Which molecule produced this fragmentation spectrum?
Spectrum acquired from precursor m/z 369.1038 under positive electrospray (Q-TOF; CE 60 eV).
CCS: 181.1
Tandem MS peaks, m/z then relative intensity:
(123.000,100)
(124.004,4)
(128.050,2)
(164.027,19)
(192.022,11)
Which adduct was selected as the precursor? [M+H]+
What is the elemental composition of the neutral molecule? C17H21ClN2O3S
Can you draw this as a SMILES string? CCCN(C(=O)c1c(Cl)c2ccccc2n1C)C1CCS(=O)(=O)C1
